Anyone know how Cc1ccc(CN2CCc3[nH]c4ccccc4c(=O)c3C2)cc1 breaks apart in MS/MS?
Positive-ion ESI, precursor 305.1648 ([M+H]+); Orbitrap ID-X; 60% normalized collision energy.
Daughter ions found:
major [> 30 %]: 105.0695 [C8H9+] | moderate [5–30 %]: 172.0757 [C11H10NO+] 199.0867 [C12H11N2O+] | minor [≤ 5 %]: 79.0538 [C6H7+] 144.0805 [C10H10N+]
